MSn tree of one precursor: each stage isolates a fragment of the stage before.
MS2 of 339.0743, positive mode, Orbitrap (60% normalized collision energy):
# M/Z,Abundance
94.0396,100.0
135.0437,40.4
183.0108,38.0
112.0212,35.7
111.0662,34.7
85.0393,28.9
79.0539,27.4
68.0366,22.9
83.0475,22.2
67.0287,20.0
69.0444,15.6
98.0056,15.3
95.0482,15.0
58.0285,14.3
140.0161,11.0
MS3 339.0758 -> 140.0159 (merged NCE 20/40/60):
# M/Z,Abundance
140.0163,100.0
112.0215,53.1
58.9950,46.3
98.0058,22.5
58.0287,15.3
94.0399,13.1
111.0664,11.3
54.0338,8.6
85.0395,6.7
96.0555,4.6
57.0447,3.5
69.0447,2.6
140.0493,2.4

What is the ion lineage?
C13H15N4O5S+ -(C7H9N3O4)-> C6H6NOS+
What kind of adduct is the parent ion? [M+H]+
Which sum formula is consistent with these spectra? C13H14N4O5S
Top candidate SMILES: Cc1cc(S(=O)(=O)Nc2cnn(CC(N)=O)c2)ccc1C(=O)O
